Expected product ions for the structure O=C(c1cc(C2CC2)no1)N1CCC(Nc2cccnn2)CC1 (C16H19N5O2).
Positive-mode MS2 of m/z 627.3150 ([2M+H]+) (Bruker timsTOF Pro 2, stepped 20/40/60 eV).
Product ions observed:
314.1620:999 219.1116:84 136.0400:45 108.0449:47 96.0560:27 84.0808:24
Collision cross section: 241.1
